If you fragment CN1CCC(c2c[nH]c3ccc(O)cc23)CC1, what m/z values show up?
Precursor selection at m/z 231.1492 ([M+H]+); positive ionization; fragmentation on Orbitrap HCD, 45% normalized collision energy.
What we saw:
{"msms": [
  {"productMz": 42.0338, "I": 3, "ann": "C2H4N+"},
  {"productMz": 44.0494, "I": 12, "ann": "C2H6N+"},
  {"productMz": 55.0541, "I": 20, "ann": "C4H7+"},
  {"productMz": 69.0697, "I": 2, "ann": "C5H9+"},
  {"productMz": 70.0649, "I": 34, "ann": "C4H8N+"},
  {"productMz": 96.0806, "I": 5, "ann": "C6H10N+"},
  {"productMz": 98.0962, "I": 100, "ann": "C6H12N+"},
  {"productMz": 122.0600, "I": 7},
  {"productMz": 200.1074, "I": 6, "ann": "C13H14NO+"},
  {"productMz": 231.1499, "I": 7, "ann": "C14H19N2O+"}
]}
